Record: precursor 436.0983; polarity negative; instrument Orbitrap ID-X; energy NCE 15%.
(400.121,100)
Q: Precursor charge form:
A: [M+Cl]-
Q: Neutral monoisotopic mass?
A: 401.1288
Q: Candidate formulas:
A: C22H16FN5O2 (+0.2 ppm), C15H21F5N3O2P (-0.6 ppm), C18H21F2NO7 (+0.7 ppm), C14H20FN7O4S (+1.9 ppm), C20H21FN3O3P (-3.9 ppm); 72 CHNOPSFCl formulas within 5 ppm
Q: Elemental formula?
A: C22H16FN5O2
Q: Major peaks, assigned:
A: 400.121 C22H15FN5O2-
Q: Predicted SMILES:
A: NC(=O)c1cc(NC(=O)c2cn(-c3ccccc3)nc2-c2ccncc2)ccc1F
